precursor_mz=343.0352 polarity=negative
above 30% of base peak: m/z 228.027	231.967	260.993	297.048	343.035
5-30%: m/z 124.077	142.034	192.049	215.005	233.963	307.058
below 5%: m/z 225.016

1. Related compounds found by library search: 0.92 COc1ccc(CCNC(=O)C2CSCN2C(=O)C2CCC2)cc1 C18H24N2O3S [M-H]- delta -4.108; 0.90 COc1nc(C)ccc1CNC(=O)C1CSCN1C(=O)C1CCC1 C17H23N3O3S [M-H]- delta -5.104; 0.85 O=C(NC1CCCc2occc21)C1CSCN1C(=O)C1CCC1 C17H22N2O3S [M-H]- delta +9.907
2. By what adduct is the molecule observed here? [M-H]-
3. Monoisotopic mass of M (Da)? 344.0420
4. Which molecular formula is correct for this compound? C14H17ClN2O2S2
5. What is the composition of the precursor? C14H16ClN2O2S2-
6. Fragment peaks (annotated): 297.048 C13H14ClN2O2S-; 260.993 C9H10ClN2OS2-; 231.967 C8H7ClNOS2-; 215.005 C8H8ClN2OS-; 124.077 C7H10NO-
7. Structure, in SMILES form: O=C(NCc1ccc(Cl)s1)C1CSCN1C(=O)C1CCC1
8. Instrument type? Bruker timsTOF Pro 2
9. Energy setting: 20 eV
10. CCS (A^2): 177.8
